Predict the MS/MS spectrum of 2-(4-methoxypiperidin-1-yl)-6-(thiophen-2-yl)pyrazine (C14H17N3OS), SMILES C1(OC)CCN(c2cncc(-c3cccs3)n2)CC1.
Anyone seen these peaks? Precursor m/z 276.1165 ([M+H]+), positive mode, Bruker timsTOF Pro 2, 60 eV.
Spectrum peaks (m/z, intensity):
S (above 30% of base peak): 96.0032, 109.0108, 110.0063, 123.0141, 134.0060, 136.0218
M (5-30%): 97.0110, 163.0330
CCS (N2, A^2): 166.7
